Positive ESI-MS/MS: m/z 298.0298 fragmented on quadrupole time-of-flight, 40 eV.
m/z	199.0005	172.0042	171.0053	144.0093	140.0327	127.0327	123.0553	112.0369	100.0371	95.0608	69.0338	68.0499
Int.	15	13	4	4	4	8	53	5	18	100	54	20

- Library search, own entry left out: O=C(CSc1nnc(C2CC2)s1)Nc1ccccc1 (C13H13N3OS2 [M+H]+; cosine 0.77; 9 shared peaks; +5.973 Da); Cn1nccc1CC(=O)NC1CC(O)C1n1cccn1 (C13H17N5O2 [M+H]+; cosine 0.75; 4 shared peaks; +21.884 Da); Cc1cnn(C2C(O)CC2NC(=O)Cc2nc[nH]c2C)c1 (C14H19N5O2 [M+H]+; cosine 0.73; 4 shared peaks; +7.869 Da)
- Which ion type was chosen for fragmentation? [M+H]+
- Give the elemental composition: C9H10F3N3OS2
- Annotated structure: C(Sc1nnc(C2CC2)s1)C(=O)NCC(F)(F)F
